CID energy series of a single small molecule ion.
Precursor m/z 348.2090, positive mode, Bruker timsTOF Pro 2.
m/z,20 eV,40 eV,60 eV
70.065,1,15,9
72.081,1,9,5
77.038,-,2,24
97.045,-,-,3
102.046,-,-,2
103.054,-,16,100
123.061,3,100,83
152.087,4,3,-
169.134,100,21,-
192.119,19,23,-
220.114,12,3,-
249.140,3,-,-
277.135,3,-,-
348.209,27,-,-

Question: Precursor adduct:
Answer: [M+H]+
Question: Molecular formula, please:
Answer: C19H26FN3O2
Question: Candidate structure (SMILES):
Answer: C(NC(=O)CN(CCc1ccc(F)cc1)C1CC1)C(=O)N1CCCC1
Question: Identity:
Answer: 2-{cyclopropyl[2-(4-fluorophenyl)ethyl]amino}-N-[2-oxo-2-(pyrrolidin-1-yl)ethyl]acetamide
